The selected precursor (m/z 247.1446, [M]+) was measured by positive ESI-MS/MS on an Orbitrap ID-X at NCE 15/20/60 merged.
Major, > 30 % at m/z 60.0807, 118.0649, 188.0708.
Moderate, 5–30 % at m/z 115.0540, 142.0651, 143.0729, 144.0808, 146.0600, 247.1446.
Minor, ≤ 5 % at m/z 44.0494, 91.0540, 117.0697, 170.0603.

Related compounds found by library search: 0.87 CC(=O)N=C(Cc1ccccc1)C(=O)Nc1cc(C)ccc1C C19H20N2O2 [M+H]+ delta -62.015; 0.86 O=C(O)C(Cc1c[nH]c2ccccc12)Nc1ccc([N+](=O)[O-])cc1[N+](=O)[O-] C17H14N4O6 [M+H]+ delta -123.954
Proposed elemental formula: C14H19N2O2+
Which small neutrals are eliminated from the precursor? C3H9N (trimethylamine) to 188.0708
What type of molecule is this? Carboxylic acids and derivatives / Amino acids, peptides, and analogues
From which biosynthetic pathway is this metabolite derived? Alkaloids / Tryptophan alkaloids / Simple indole alkaloids
Please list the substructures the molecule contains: carboxylic acid; quaternary ammonium; benzene ring; indole
Record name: Hypaphorine
SMILES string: C[N+](C)(C)C(Cc1c[nH]c2ccccc12)C(=O)O
Known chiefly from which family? Fabaceae
